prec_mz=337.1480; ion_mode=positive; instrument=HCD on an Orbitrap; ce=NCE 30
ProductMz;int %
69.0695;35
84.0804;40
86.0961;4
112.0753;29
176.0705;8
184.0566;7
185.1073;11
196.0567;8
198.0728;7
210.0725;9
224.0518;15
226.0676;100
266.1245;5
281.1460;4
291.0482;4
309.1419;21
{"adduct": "[M+H]+", "candidate_formulas": "C10H24Cl2F2N6 (-0.1 ppm), C16H18F2N4O2 (+2.8 ppm), C21H21ClN2 (+4.2 ppm), C16H27ClFO2P (-4.2 ppm); 28 CHNOPSFCl formulas within 5 ppm", "formula": "C16H18F2N4O2", "fragments": "86.0961 C5H12N+; 84.0804 C5H10N+; 69.0695 C5H9+", "groups": "amide, benzene ring, piperidine", "smiles": "Cc1c(C(=O)N2CCCCC2)nnn1-c1ccc(OC(F)F)cc1"}
